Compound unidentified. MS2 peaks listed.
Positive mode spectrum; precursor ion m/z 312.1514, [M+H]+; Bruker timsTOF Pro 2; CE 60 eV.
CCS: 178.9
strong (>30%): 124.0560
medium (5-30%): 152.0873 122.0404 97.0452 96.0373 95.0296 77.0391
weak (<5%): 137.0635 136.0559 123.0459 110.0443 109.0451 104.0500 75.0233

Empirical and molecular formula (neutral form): C18H18FN3O. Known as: N-ethyl-4-fluoro-N-{[5-(2-methylphenyl)-1,3,4-oxadiazol-2-yl]methyl}aniline. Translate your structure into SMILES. CCN(Cc1nnc(-c2ccccc2C)o1)c1ccc(F)cc1.
